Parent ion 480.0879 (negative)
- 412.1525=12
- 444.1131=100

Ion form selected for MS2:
[M+Cl]-
Which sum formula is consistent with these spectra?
C20H21Cl2N7O
Detected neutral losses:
ClH (hydrogen chloride) to 444.1131
Candidate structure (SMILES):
Cc1ccc(-n2nnnc2CN2CCN(C(=O)Nc3ccc(Cl)c(Cl)c3)CC2)cc1
Instrument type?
Orbitrap ID-X
Collision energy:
NCE 15
